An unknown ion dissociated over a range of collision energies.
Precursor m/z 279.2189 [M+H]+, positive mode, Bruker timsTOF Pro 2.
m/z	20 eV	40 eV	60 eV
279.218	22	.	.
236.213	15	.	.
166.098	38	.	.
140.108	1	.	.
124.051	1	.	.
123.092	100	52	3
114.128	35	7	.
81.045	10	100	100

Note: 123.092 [C7H11N2+] is the top peak at low CE, replaced by 81.045 [C4H5N2+] once the energy is high.
Formula	C15H26N4O
Smiles	CCC1(CC)CN(C(=O)NCc2ccn(C(C)C)n2)C1
